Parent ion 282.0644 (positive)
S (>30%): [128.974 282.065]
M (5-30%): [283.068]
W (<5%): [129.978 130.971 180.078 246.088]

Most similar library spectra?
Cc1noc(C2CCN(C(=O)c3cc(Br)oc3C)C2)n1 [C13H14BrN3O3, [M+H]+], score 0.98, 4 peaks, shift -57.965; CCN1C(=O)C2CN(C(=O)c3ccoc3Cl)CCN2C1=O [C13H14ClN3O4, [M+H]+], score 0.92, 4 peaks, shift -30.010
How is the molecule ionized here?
[M+H]+
Which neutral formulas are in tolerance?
C12H12ClN3O3 (+1.4 ppm), C7H15ClF3N3OS (-1.9 ppm), C8H16ClF3NO2P (+4.3 ppm), C10H9ClFN7 (-7.4 ppm), C8H16N3O4PS (-9.9 ppm); 39 CHNOPSFCl formulas within 10 ppm
Formula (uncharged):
C12H12ClN3O3
Which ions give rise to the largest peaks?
128.974 C5H2ClO2+
What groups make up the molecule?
amide, pyrrolidine, furan, aryl chloride
Suggested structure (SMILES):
Cc1noc(C2CCN(C(=O)c3ccoc3Cl)C2)n1
Instrument:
Bruker timsTOF Pro 2
Which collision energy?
20 eV
Collision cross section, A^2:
157.5
